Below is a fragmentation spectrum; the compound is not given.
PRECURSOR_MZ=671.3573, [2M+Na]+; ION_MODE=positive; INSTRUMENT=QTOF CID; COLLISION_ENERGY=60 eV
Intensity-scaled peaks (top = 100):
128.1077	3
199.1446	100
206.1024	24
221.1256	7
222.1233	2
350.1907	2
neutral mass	324.1849
precursor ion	C34H50F2N4NaO6+
fragments	221.1256 C10H18N2NaO2+, 199.1446 C10H19N2O2+, 128.1077 C7H14NO+
formula	C17H25FN2O3
rdbe	6
groups	amide; methoxy; tertiary amine; benzene ring; pyrrolidine; aryl fluoride
smiles	COC1CC(CN(C)C(=O)COc2cc(C)ccc2F)N(C)C1
